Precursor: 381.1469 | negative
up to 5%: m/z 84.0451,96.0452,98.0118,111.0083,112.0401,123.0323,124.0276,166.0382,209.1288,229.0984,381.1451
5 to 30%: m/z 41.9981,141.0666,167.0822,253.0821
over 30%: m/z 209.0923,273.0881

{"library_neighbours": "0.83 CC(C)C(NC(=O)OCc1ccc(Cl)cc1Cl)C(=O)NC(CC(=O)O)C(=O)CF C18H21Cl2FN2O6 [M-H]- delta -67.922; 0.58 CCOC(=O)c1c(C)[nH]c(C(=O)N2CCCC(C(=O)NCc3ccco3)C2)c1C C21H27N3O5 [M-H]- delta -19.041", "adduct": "[M-H]-", "candidate_formulas": "C22H18N6O (-0.1 ppm), C18H23FN2O6 (+0.4 ppm), C11H26ClF3N6OS (+3.2 ppm), C11H20F2N8O5 (+4.5 ppm); 52 CHNOPSFCl formulas within 5 ppm", "formula": "C18H23FN2O6", "fragments": "273.0881 C14H13N2O4-, 209.0923 C10H13N2O3-, 41.9981 CNO-", "diagnostic_ions": "41.9981 = cyanate", "groups": "carboxylic acid, amide, ketone, carbamate, benzene ring", "smiles": "CC(C)C(NC(=O)OCc1ccccc1)C(=O)NC(CC(=O)O)C(=O)CF", "instrument": "Orbitrap ID-X", "collision_energy": "NCE 15/20/60 merged"}
